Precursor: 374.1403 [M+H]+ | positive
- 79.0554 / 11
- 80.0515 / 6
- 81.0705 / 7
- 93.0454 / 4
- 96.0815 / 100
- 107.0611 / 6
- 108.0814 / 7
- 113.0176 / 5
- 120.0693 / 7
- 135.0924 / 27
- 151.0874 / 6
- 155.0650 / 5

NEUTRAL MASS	373.1321
FORMULA	C16H19N7O2S
GROUPS	sulfonamide, pyridine, imidazole
SMILES	CC1CCCc2nc(S(=O)(=O)Nc3ncn(Cc4ccncc4)n3)cn21
INSTRUMENT	Bruker timsTOF Pro 2
COLLISION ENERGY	60 eV
CCS	190.8
